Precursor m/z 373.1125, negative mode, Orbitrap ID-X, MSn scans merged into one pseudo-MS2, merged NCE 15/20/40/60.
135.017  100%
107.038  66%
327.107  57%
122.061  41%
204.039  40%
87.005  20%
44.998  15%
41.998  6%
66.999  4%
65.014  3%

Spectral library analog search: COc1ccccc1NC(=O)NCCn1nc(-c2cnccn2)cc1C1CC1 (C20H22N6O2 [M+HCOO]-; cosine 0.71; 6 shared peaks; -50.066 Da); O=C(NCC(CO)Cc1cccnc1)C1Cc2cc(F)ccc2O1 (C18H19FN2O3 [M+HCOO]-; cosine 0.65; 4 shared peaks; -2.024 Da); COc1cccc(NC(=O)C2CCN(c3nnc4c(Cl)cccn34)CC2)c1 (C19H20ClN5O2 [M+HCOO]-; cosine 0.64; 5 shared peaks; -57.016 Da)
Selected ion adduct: [M+HCOO]-
Mass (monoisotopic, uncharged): 328.1147
Possible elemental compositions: C13H26Cl2N2OS (0.0 ppm), C14H15F3N4O2 (-1.3 ppm), C9H21FN6O2S2 (-2.6 ppm), C10H25N4O2PS2 (-4.1 ppm), C11H25ClN4OS2 (-4.7 ppm); 31 CHNOPSFCl formulas within 5 ppm
Which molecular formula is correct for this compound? C14H15F3N4O2
For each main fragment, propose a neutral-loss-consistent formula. 327.107 C14H14F3N4O2-; 135.017 C4H2F3N2-; 122.061 C7H8NO-
Q: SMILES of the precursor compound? COc1cccc(NC(=O)NCCn2ccc(C(F)(F)F)n2)c1
